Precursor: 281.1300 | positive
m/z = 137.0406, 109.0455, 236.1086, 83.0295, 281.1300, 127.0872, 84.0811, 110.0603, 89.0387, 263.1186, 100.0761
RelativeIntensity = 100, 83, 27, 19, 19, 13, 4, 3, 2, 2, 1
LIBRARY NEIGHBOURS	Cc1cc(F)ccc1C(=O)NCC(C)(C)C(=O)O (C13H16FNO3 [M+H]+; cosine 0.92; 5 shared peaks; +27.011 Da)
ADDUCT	[M+H]+
CANDIDATE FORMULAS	C14H17FN2O3 (+1.4 ppm), C7H14F2N8O2 (+6.9 ppm), C12H14F2N6 (-7.4 ppm); 24 CHNOPSFCl formulas within 10 ppm
FORMULA	C14H17FN2O3
SMILES	Cc1cc(F)cc(C(=O)N2CCCC(O)(C(N)=O)C2)c1
INSTRUMENT	Bruker timsTOF Pro 2
COLLISION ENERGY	20/40/60 eV combined
CCS	162.0
